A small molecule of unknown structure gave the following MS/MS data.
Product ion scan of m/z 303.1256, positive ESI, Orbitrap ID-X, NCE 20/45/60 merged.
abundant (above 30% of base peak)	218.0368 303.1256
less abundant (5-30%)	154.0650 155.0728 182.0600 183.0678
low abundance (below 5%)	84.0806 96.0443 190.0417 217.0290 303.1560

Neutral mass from [M+H]+: 303.1256 - 1.0073 = 302.1183 Da.
Searched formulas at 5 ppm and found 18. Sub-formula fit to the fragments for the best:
C16H19N2O2P -0.3 ppm, 100%
C17H19ClN2O -0.9 ppm, 100%
C9H21Cl2FN6 -1.8 ppm, 64%
C12H16F2N4O3 -2.4 ppm, 76%
Coverage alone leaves C17H19ClN2O and C16H19N2O2P tied. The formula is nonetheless C17H19ClN2O (-0.9 ppm, RDBE 9).
Observed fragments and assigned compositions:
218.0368 C12H9ClNO+, loss of piperidine (C5H11N)
190.0417 C11H9ClN+, loss of C6H11NO
182.0600 C12H8NO+, loss of C5H12ClN
155.0728 C11H9N+, loss of C6H11ClNO
154.0650 C11H8N+, loss of C6H12ClNO
Cleaved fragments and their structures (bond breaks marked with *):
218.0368 *Cc1cccnc1Oc1ccccc1Cl
182.0600 *Cc1cccnc1Oc1ccccc1*
These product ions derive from Clc1ccccc1Oc1ncccc1CN1CCCCC1, molecular formula C17H19ClN2O.
